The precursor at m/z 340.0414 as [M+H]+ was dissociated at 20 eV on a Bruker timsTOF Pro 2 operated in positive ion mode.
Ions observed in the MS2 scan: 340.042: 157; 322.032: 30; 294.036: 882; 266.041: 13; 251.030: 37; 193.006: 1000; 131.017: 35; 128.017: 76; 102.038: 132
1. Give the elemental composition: C15H14ClNO4S
2. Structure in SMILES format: O=C(NC1(C(=O)O)CCSC1)c1oc2ccc(Cl)cc2c1C
3. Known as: 3-(5-chloro-3-methyl-1-benzofuran-2-amido)thiolane-3-carboxylic acid
